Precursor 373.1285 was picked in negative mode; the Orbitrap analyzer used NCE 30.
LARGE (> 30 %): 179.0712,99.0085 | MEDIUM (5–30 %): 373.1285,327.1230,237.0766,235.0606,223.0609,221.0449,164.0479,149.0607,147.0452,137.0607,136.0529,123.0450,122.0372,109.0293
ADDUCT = [M-H]-
FORMULA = C20H22O7
PRECURSOR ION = C20H21O7-
NP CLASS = Shikimates and Phenylpropanoids > Lignans
SMILES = c1(OC)cc(CC2(O)C(=O)OCC2Cc2ccc(O)c(OC)c2)ccc1O
REPORTED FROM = Wikstroemia indica, Trachelospermum axillare, Bupleurum salicifolium, Trachelospermum asiaticum and 14 more
